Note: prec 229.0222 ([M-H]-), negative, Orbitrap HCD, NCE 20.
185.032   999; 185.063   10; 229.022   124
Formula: C9H5F3N2O2
Precursor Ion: C9H4F3N2O2-
Rdbe: 7
Smiles: O=C(O)c1ccn2cc(C(F)(F)F)nc2c1
